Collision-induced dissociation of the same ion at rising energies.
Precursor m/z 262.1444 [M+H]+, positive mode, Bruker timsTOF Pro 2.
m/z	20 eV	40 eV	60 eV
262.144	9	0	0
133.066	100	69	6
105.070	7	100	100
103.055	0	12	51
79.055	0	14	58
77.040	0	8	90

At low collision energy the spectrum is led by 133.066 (C9H9O+); at high energy, 105.070 (C8H9+) takes over.
1. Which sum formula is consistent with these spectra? C15H19NO3
2. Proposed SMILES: OC(=O)CN(CC1CC1)C(=O)c1cccc(C)c1C
